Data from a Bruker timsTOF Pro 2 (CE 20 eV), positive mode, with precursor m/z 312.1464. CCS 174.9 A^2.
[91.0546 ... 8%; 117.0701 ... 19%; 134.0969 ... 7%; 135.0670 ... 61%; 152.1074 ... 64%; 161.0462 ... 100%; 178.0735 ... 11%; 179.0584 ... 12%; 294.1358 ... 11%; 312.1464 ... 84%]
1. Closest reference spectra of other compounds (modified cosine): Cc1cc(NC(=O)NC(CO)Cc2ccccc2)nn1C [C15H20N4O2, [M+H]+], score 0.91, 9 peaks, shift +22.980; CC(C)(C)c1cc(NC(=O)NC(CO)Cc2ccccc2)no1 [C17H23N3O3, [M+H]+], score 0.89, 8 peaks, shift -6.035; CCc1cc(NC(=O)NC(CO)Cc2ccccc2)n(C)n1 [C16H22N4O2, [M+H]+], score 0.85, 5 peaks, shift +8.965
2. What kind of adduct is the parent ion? [M+H]+
3. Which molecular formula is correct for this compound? C16H17N5O2
4. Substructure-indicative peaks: 91.0546 = benzyl/tropylium
5. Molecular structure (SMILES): c1ccccc1CC(CO)NC(=O)Nc1nc2ccccn2n1
